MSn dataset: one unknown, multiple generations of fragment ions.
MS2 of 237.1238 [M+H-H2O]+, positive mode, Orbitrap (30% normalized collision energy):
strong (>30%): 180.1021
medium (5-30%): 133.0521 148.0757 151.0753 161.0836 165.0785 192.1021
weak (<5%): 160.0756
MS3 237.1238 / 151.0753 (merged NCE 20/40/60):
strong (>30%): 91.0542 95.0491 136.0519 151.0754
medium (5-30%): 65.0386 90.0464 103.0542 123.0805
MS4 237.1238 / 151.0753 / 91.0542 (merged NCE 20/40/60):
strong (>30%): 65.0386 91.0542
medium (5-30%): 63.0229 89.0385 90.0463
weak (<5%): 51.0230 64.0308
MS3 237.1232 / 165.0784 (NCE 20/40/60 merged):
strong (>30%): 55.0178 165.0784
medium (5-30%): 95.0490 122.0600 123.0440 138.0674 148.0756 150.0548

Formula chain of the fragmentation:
C12H17N2O3+, minus C3H6N2O gives C9H11O2+, minus C2H4O2 gives C7H7+
C12H17N2O3+, minus C3H6NO gives C9H11NO2+
Empirical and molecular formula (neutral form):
C12H18N2O4
Which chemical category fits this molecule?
Benzene and substituted derivatives / Methoxybenzenes
SMILES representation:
NCC(=O)NCC(O)c1cc(OC)ccc1OC
What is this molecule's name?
midodrine
